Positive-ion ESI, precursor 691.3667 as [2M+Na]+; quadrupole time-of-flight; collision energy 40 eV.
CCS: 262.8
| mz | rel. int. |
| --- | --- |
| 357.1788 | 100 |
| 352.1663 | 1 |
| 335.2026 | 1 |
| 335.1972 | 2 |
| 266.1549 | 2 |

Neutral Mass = 334.1893
Formula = C18H26N2O4
Fragments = 357.1788 C18H26N2NaO4+
Groups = amide; alcohol; tertiary amine; benzene ring; piperazine
Smiles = CC(C)(C)C(O)CN1CCN(C(=O)c2cccc3c2OCO3)CC1
